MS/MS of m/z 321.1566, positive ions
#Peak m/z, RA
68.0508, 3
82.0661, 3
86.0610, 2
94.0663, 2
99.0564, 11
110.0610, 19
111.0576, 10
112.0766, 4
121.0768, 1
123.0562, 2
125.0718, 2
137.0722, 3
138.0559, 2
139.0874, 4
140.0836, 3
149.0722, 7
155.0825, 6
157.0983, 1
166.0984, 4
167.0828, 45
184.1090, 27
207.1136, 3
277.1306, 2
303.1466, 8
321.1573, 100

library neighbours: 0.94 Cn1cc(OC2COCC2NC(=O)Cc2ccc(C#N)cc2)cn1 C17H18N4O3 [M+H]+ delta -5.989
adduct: [M+H]+
candidate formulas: C15H20N4O4 (+2.7 ppm), C13H17FN8O (-5.0 ppm), C15H21ClN6 (-7.2 ppm); 31 CHNOPSFCl formulas within 10 ppm
formula: C15H20N4O4
smiles: Cc1noc(C)c1CC(=O)NC1COCC1Oc1cnn(C)c1
instrument: Bruker timsTOF Pro 2
collision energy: stepped 20/40/60 eV
ccs: 166.2
